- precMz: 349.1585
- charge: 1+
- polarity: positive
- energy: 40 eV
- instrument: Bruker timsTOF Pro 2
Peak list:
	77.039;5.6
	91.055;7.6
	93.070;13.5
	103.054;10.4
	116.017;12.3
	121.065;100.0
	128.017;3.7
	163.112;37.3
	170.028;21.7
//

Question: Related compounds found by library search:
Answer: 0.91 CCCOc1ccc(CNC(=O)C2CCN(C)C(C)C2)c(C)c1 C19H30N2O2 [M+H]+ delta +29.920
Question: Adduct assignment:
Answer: [M+H]+
Question: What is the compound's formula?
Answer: C18H24N2O3S
Question: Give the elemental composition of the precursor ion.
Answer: C18H25N2O3S+
Question: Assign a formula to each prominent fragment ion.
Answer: 170.028 C7H8NO2S+; 163.112 C11H15O+; 121.065 C8H9O+
Question: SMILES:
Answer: Cc1csc(=O)n1CCC(=O)NC(C)c1cccc(OC(C)C)c1
